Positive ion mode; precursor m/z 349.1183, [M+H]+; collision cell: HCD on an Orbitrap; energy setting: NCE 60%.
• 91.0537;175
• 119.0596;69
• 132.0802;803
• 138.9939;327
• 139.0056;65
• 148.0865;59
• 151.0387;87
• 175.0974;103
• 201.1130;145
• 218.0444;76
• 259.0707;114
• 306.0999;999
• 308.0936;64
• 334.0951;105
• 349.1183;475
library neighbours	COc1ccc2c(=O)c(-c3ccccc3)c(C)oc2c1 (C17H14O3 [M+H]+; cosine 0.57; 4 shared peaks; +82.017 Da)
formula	C20H16N2O4
precursor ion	C20H17N2O4+
fragments	334.0951 C19H14N2O4+, 306.0999 C18H14N2O3+, 259.0707 C13H11N2O4+, 91.0537 C7H7+
rdbe	14
smiles	COc1ccc2c(=O)c3c(=O)n(-c4ccc(C)cc4)c(C)nc3oc2c1
